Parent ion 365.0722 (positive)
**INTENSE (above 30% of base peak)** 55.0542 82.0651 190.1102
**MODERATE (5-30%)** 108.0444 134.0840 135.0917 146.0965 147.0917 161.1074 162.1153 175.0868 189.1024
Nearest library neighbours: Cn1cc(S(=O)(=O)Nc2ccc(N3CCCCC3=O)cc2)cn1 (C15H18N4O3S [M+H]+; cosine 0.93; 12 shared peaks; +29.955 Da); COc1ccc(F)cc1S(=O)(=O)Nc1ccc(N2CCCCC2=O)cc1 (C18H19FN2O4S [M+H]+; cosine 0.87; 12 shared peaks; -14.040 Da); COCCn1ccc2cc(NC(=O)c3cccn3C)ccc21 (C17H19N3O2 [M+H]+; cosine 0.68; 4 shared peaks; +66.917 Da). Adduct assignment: [M+H]+. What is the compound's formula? C17H17ClN2O3S. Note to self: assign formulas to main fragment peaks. 190.1102 C11H14N2O+, 189.1024 C11H13N2O+, 175.0868 C10H11N2O+, 162.1153 C10H14N2+, 161.1074 C10H13N2+, 147.0917 C9H11N2+, 82.0651 C5H8N+, 55.0542 C4H7+. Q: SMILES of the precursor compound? O=C1CCCCN1c1ccc(NS(=O)(=O)c2ccccc2Cl)cc1. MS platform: Orbitrap ID-X. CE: 60% (normalized).
